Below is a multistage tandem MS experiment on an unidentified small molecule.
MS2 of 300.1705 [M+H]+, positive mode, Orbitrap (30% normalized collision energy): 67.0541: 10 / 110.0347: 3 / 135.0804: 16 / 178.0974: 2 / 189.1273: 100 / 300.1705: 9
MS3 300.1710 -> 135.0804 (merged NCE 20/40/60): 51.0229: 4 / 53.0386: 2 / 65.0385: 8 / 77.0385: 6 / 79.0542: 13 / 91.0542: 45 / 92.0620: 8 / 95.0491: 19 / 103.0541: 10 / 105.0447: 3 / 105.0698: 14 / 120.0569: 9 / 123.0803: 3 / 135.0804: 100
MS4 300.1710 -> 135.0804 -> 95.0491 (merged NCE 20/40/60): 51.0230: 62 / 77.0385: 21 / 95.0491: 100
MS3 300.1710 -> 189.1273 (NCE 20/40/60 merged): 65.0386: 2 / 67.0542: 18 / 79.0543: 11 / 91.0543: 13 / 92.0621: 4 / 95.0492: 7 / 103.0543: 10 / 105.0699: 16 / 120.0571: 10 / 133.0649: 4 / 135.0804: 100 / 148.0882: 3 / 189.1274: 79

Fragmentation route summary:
C17H22N3O2+ -(C8H11N3O)-> C9H11O+ -(C3H4)-> C6H7O+
C17H22N3O2+ -(C4H5N3O)-> C13H17O+
Question: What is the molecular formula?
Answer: C17H21N3O2
Question: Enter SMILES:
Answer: COc1cc(C2(C(=O)Nc3cn[nH]c3)CCCC2)ccc1C
